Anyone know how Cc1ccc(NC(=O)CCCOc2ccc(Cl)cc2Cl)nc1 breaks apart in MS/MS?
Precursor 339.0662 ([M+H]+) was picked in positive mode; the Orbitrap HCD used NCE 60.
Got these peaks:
strong (>30%): 109.0759 110.0599
medium (5-30%): 65.0383 69.0332 92.0492 108.0680 135.0552 159.0917
weak (<5%): 133.0761 177.1027
